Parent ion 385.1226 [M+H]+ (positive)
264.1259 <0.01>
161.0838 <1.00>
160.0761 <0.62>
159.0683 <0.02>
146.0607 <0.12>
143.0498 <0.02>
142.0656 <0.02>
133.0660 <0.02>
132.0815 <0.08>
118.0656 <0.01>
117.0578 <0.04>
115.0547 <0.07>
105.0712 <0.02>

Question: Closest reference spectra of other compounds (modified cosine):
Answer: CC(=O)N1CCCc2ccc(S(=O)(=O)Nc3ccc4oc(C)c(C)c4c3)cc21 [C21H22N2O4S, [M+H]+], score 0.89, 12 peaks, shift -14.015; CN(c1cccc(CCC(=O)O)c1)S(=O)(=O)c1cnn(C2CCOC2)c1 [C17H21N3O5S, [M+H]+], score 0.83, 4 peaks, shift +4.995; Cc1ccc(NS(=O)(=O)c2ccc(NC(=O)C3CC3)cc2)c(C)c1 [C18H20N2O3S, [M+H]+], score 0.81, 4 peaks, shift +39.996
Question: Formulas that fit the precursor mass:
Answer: C11H22FN6O4PS (+2.2 ppm), C20H20N2O4S (+2.5 ppm), C8H20F4N8OS2 (+4.1 ppm), C24H12N6 (+7.8 ppm), C18H19F3N2O2S (+8.8 ppm); 153 CHNOPSFCl formulas within 10 ppm
Question: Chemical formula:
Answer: C20H20N2O4S
Question: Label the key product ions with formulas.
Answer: 161.0838 C10H11NO+; 160.0761 C10H10NO+; 146.0607 C9H8NO+; 132.0815 C9H10N+; 117.0578 C8H7N+; 115.0547 C9H7+
Question: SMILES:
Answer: c1(C)c(C)oc2ccc(NS(=O)(=O)c3ccc4c(c3)N(C(C)=O)CC4)cc12
Question: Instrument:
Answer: Bruker timsTOF Pro 2
Question: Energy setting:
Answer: 40 eV
Question: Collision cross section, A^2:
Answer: 186.6
